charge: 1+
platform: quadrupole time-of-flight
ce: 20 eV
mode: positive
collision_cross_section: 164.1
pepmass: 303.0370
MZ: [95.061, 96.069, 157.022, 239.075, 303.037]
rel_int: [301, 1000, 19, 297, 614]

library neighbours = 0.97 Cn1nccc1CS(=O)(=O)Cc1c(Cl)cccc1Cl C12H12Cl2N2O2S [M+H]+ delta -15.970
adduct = [M+H]+
formula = C12H12ClFN2O2S
fragments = 96.069 C5H8N2+
groups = sulfone, benzene ring, pyrazole, aryl fluoride, aryl chloride
smiles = Cn1nccc1CS(=O)(=O)Cc1c(F)cccc1Cl
